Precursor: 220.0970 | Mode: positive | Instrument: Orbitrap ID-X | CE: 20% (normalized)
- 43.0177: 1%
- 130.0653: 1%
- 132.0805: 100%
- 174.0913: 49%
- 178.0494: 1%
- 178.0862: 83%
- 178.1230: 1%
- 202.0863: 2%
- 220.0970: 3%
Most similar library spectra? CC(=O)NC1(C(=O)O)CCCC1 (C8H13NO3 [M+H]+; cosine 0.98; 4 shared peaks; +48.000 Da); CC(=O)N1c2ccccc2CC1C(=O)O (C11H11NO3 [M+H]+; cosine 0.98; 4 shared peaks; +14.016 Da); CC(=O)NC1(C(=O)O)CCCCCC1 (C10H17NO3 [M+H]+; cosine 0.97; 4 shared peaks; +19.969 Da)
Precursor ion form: [M+H]+
State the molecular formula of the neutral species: C12H13NO3
Top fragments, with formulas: 178.0862 C10H12NO2+; 174.0913 C11H12NO+; 132.0805 C9H10N+
Any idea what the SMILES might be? CC(=O)N1Cc2ccccc2CC1C(=O)O
